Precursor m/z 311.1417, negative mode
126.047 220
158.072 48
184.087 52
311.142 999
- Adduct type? [M-H]-
- Candidate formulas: C8H21FN8O2S (-0.8 ppm), C12H26Cl2N4O (+2.0 ppm), C11H26ClN4O2P (+2.5 ppm), C16H17FN6 (-2.9 ppm), C9H22FN6O3P (+4.7 ppm); 18 CHNOPSFCl formulas within 5 ppm
- Elemental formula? C16H17FN6
- Determine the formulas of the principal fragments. 158.072 C9H8N3-, 126.047 C5H5FN3-
- SMILES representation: Cc1ncnc(N2CCN(c3nc4ccccc4[nH]3)CC2)c1F
- Instrument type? Orbitrap ID-X
- Which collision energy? NCE 20%
